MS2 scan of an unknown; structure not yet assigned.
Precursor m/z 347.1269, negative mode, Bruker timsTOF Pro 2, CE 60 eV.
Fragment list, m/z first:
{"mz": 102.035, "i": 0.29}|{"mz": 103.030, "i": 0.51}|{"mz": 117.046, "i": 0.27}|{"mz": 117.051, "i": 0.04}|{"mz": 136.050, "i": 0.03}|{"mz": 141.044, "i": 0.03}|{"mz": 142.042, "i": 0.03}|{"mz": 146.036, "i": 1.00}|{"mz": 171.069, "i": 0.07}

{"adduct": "[M-H]-", "formula": "C18H16N6O2", "smiles": "C(#N)c1ccc(NCC(=O)NCCc2noc(-c3ccccn3)n2)cc1", "name": "2-[(4-cyanophenyl)amino]-N-{2-[5-(pyridin-2-yl)-1,2,4-oxadiazol-3-yl]ethyl}acetamide"}
